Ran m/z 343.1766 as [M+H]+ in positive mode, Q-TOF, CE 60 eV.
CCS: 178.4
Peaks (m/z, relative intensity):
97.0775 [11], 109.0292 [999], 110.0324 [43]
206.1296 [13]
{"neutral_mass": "342.1692", "formula": "C18H22N4O3", "smiles": "Cc1occc1C(=O)N1CCC(c2cc(O)nc(N3CCCC3)n2)C1"}
